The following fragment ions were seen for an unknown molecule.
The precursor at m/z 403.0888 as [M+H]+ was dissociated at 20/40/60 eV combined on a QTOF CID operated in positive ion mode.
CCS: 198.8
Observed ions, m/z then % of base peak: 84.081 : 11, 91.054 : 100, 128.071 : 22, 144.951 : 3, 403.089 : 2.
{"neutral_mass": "402.0805", "formula": "C20H19ClN2O3S", "rdbe": "12", "smiles": "O=C(c1cc(-c2ccc(Cl)s2)on1)N1CCC(OCc2ccccc2)CC1"}
